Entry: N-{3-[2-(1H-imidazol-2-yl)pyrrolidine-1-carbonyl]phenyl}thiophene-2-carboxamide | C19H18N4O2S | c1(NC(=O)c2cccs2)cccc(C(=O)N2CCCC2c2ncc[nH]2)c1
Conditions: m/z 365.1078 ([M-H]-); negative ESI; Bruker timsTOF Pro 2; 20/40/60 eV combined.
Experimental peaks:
mz = 82.997 107.062 117.046 119.062 161.036 245.038 281.105 365.108
Abund = 13 18 5 25 21 4 31 100
assignment = [C4H3S-] [C6H7N2-] [C7H5N2-] [C7H7N2-] [C8H5N2O2-] [C12H9N2O2S-] [C15H13N4O2-] [C19H17N4O2S-]
